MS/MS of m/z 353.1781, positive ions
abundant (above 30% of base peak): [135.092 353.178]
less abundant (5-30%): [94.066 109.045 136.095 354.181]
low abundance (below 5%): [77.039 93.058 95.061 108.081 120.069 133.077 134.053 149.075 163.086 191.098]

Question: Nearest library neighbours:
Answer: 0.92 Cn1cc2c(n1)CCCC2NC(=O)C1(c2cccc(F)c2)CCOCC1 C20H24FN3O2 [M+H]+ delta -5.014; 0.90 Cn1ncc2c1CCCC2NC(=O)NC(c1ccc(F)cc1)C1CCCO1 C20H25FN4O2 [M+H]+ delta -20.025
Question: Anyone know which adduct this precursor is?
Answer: [M+H]+
Question: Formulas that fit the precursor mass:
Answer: C20H21FN4O (+2.5 ppm), C14H23F3N4O3 (-4.0 ppm), C13H18F2N10 (+6.9 ppm), C17H31ClFO2P (-7.4 ppm); 50 CHNOPSFCl formulas within 10 ppm
Question: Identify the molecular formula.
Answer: C20H21FN4O
Question: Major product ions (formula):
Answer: 191.098 C11H12FN2+; 149.075 C10H10F+; 109.045 C7H6F+; 108.081 C7H10N+; 94.066 C6H8N+
Question: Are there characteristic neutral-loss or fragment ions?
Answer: 109.045 = fluorobenzyl, 77.039 = phenyl
Question: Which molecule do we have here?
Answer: 6-{3-[1-(5-fluoro-2-methylphenyl)cyclopropyl]-1,2,4-oxadiazol-5-yl}-1-methyl-4,5,6,7-tetrahydro-1H-indazole
Question: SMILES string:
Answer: C1CC(c2nc(C3(c4cc(F)ccc4C)CC3)no2)Cc2c1cnn2C
Question: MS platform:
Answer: Bruker timsTOF Pro 2
Question: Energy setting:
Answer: 20/40/60 eV combined
Question: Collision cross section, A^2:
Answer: 174.7
